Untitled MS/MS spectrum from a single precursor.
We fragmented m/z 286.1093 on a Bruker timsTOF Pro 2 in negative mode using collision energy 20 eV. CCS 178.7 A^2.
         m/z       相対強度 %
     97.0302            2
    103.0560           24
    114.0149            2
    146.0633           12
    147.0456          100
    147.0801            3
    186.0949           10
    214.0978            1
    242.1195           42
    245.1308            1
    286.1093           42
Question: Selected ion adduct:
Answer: [M-H]-
Question: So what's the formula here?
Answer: C16H17NO4
Question: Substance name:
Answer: N-{4-oxaspiro[2.4]heptan-6-yl}-2-(3-oxo-1,3-dihydro-2-benzofuran-1-yl)acetamide
Question: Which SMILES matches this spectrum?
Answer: C1CC12CC(NC(=O)CC1OC(=O)c3ccccc31)CO2
